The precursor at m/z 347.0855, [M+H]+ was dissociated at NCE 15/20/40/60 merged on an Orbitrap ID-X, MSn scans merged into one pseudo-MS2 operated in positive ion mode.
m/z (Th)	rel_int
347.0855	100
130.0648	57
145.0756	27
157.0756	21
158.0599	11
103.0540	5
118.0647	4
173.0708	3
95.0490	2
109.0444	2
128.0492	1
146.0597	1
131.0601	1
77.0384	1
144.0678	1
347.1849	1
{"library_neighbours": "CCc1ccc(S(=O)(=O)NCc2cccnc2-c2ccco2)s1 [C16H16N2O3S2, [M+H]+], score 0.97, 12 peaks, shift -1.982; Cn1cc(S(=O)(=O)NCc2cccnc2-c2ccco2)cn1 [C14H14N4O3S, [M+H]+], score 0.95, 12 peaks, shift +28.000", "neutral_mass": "346.0787", "formula": "C17H15FN2O3S", "fragments": "158.0599 C10H8NO+, 157.0756 C10H9N2+, 145.0756 C9H9N2+, 130.0648 C9H8N+, 118.0647 C8H8N+", "rdbe": "11", "groups": "sulfonamide; benzene ring; pyridine; furan; aryl fluoride", "smiles": "Cc1cc(F)ccc1S(=O)(=O)NCc1cccnc1-c1ccco1"}
